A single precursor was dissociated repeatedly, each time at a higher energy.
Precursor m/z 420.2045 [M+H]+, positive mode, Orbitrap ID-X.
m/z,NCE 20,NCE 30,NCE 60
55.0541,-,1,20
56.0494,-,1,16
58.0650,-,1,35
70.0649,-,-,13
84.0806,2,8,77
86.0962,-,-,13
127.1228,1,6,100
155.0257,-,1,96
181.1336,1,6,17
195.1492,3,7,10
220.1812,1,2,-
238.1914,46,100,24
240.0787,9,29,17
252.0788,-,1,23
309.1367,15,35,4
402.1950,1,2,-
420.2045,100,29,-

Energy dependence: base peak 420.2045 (C22H31ClN3O3+) at low CE -> 127.1228 (C7H15N2+) at high CE.
Question: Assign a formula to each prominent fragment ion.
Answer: 309.1367 C16H22ClN2O2+, 252.0788 C13H15ClNO2+, 240.0787 C12H15ClNO2+, 238.1914 C13H24N3O+, 181.1336 C10H17N2O+, 155.0257 C8H8ClO+, 127.1228 C7H15N2+, 86.0962 C5H12N+
Question: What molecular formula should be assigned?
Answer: C22H30ClN3O3
Question: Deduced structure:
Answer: COc1ccc(CC(=O)N2CCCN(C3CCN(CC4CC4)C3=O)CC2)cc1Cl
Question: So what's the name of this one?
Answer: 3-{4-[2-(3-CHLORO-4-METHOXYPHENYL)ACETYL]-1,4-DIAZEPAN-1-YL}-1-(CYCLOPROPYLMETHYL)PYRROLIDIN-2-ONE
